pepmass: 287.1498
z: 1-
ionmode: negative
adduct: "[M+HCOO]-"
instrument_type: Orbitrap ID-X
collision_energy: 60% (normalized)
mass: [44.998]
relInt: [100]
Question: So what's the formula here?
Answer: C13H22O4
Question: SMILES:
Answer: CC(=O)C=CC1(O)C(C)(C)CC(O)CC1(C)O
Question: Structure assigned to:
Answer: (3S,5R,6R,7E)-3,5,6-Trihydroxy-7-megastigmen-9-one
